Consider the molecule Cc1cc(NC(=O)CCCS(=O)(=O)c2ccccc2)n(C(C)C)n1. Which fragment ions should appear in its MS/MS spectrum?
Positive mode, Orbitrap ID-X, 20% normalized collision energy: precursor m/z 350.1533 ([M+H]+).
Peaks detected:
strong (over 30%) | 350.1524, 308.1060, 98.0708
medium (5 to 30%) | 229.0524, 211.0419
weak (up to 5%) | 290.0954, 140.1177
